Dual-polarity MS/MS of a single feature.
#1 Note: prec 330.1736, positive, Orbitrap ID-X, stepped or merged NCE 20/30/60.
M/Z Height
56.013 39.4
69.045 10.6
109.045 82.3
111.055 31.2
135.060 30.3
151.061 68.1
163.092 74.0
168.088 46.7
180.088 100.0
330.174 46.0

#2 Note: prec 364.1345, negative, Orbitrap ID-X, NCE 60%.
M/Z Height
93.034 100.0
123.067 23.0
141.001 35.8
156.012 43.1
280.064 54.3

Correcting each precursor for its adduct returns 329.1663 from 330.1736 as [M+H]+, 329.1651 from 364.1345 as [M+Cl]-.
Deduce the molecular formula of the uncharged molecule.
C17H20FN5O
MS2 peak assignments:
from the [M+Cl]- precursor, 123.067 C5H7N4-, 93.034 C6H5O-
Q: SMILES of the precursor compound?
O=C(NCC1(Cc2ccc(F)cc2)CC1)N1CCn2ncnc2C1
